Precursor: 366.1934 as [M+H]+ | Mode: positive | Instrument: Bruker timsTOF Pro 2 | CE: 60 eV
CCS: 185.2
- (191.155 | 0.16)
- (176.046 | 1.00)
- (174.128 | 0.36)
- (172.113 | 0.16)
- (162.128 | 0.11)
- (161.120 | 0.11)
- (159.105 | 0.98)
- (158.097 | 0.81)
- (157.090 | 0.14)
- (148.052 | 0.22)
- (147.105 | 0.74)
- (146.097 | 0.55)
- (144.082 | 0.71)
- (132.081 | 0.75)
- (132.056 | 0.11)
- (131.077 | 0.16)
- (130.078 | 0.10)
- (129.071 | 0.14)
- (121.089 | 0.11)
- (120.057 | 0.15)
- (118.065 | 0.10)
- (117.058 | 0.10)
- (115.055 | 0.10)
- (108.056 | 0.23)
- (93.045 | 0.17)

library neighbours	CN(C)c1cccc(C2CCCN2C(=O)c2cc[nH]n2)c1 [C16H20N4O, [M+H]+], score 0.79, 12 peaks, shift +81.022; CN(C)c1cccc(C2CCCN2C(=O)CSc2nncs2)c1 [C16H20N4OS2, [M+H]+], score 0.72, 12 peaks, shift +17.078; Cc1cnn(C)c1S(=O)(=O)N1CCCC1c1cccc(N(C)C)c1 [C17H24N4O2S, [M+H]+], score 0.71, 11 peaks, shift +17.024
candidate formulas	C15H26F3N5S (+0.1 ppm), C20H23N5O2 (+2.6 ppm), C16H28FNO7 (+3.1 ppm), C14H25F2N5O4 (-3.7 ppm), C14H27F4NO5 (+9.8 ppm); 41 CHNOPSFCl formulas within 10 ppm
formula	C20H23N5O2
rdbe	12
groups	amide; aniline nitrogen; benzene ring; pyridine; pyrrolidine; pyrazole
smiles	CN(C)c1cccc(C2CCCN2C(=O)c2cnc3c(cnn3C)c2O)c1
